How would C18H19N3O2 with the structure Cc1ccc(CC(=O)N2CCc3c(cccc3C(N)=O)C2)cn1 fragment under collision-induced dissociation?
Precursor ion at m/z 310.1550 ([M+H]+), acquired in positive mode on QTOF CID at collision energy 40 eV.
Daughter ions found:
abundant, > 30 %: 106.065; 107.073; 108.081; 134.061; 160.076; 293.129. less abundant, 5–30 %: 117.070; 119.050; 131.050; 143.050; 161.060.
